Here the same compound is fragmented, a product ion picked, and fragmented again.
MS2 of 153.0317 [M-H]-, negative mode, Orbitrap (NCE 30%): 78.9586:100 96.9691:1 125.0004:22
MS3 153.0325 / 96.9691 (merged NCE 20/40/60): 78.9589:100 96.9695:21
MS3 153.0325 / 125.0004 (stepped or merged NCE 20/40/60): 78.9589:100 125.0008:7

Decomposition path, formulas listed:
C4H10O4P-, minus C4H8 gives H2O4P-
C4H10O4P-, minus C2H4 gives C2H6O4P-
1. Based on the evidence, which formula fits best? C4H11O4P
2. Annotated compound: diethyl hydrogen phosphate
3. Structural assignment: CCOP(=O)(O)OCC
